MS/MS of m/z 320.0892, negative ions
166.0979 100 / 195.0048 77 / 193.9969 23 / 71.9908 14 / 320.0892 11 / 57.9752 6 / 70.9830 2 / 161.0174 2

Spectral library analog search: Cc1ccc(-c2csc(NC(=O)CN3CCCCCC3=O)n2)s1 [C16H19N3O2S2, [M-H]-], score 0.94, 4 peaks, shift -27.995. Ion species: [M-H]-. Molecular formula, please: C15H19N3OS2. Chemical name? N-[4-(5-methylthiophen-2-yl)-1,3-thiazol-2-yl]-3-(pyrrolidin-3-yl)propanamide. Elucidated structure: C(=O)(CCC1CCNC1)Nc1nc(-c2ccc(C)s2)cs1. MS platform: Orbitrap ID-X. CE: NCE 45%.
